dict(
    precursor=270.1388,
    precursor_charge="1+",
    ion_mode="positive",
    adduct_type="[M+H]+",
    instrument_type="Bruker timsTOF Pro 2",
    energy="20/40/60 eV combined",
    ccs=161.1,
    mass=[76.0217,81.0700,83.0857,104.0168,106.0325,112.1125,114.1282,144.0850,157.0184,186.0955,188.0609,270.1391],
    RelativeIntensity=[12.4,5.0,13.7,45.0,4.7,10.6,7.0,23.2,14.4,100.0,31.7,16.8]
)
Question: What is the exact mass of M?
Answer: 269.1310
Question: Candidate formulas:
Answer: C11H25ClNO2P (+1.4 ppm), C11H19N5OS (+1.8 ppm), C6H14F3N9 (-3.4 ppm), C9H21FN3O3P (+4.0 ppm), C10H24ClN3OS (-5.0 ppm); 15 CHNOPSFCl formulas within 10 ppm
Question: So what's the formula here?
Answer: C11H19N5OS
Question: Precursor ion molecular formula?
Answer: C11H20N5OS+
Question: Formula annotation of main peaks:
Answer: 188.0609 C5H10N5OS+; 186.0955 C9H16NOS+; 157.0184 C4H5N4OS+; 144.0850 C7H14NS+; 112.1125 C7H14N+; 104.0168 C3H6NOS+; 83.0857 C6H11+; 76.0217 C2H6NS+
Question: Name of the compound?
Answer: N-cyclohexyl-N-methyl-2-[(1-methyl-1H-1,2,3,4-tetrazol-5-yl)sulfanyl]acetamide
Question: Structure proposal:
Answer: CN(C(=O)CSc1nnnn1C)C1CCCCC1
